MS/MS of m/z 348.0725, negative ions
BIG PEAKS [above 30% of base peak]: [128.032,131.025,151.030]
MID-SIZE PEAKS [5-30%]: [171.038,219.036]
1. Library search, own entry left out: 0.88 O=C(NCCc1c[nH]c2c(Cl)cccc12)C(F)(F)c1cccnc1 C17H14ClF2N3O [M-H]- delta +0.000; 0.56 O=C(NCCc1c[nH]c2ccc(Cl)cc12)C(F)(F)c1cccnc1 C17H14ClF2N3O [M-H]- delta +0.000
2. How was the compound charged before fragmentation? [M-H]-
3. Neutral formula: C17H14ClF2N3O
4. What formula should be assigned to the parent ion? C17H13ClF2N3O-
5. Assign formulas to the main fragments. 171.038 C7H5F2N2O-; 131.025 C7H3N2O-; 128.032 C6H4F2N-
6. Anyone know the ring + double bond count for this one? 11
7. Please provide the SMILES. O=C(NCCc1c[nH]c2cc(Cl)ccc12)C(F)(F)c1cccnc1
8. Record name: N-[2-(6-chloro-1H-indol-3-yl)ethyl]-2,2-difluoro-2-(pyridin-3-yl)acetamide
9. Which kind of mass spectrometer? Bruker timsTOF Pro 2
10. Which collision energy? 40 eV
11. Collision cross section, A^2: 193.6
